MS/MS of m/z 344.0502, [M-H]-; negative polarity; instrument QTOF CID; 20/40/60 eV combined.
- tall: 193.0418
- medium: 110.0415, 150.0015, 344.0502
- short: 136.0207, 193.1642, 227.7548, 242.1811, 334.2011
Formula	C16H12FN3O3S
Smiles	N(C(=O)CNC(=O)c1cnc(-c2ccco2)s1)c1ccc(F)cc1
Name	N-(4-fluorophenyl)-2-{[2-(furan-2-yl)-1,3-thiazol-5-yl]formamido}acetamide
